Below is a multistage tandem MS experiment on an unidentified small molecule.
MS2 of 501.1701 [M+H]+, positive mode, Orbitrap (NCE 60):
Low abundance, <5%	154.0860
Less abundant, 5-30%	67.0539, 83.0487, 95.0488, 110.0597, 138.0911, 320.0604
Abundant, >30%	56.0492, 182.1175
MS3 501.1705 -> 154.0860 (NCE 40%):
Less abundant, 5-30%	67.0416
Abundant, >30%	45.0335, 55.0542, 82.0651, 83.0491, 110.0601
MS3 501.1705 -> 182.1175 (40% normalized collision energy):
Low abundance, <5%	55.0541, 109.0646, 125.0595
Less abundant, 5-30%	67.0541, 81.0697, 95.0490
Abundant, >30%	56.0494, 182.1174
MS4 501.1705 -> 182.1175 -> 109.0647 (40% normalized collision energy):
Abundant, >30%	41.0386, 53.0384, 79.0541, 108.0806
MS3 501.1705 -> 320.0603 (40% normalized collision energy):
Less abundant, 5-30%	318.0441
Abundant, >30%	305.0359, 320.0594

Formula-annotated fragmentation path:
C25H27ClFN4O4+ -(C17H15ClFN3O2)-> C8H12NO2+
C25H27ClFN4O4+ -(C15H11ClFN3O2)-> C10H16NO2+ -(C3H7NO)-> C7H9O+
C25H27ClFN4O4+ -(C10H15NO2)-> C15H12ClFN3O2+
Formula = C25H26ClFN4O4
Smiles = COc1cc2ncnc(Nc3ccc(F)c(Cl)c3)c2cc1OCCN1CC2(CC2)C2(C1)OCCO2
Name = Simotinib
